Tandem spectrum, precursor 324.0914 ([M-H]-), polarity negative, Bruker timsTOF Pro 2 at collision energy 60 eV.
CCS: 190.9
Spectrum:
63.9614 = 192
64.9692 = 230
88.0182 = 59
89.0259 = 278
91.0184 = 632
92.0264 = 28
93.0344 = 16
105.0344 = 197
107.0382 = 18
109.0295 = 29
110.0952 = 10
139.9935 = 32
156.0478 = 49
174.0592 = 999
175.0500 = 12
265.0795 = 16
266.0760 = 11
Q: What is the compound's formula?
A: C15H19NO5S
Q: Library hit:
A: rac-4-{[(1R,6S)-bicyclo[4.1.0]heptan-2-yl]sulfamoyl}-3-methoxybenzoic acid
Q: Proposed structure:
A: COc1cc(C(=O)O)ccc1S(=O)(=O)NC1CCCC2CC21
